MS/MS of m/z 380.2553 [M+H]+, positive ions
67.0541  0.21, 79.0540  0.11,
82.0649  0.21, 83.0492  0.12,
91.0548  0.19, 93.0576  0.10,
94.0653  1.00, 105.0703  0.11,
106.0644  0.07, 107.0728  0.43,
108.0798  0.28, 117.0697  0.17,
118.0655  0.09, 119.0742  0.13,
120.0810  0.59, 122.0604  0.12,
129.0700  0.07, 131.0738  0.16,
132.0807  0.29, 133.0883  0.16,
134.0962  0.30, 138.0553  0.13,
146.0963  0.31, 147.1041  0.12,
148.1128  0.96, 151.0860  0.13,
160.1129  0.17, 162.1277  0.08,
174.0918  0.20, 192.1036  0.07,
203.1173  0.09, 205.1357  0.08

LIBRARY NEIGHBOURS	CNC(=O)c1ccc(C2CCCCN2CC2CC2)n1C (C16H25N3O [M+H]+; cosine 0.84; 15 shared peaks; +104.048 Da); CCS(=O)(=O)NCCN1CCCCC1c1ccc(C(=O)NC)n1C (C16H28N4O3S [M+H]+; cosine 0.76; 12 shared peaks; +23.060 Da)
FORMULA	C20H33N3O4
FRAGMENTS	148.1128 C10H14N+; 146.0963 C10H12N+; 120.0810 C8H10N+; 107.0728 C7H9N+; 94.0653 C6H8N+
SMILES	CNC(=O)c1ccc(C2CCCCN2CC(O)COC2CCOCC2)n1C
NAME	5-{1-[2-hydroxy-3-(oxan-4-yloxy)propyl]piperidin-2-yl}-N,1-dimethyl-1H-pyrrole-2-carboxamide
INSTRUMENT	Bruker timsTOF Pro 2
COLLISION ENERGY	60 eV
CCS	191.0
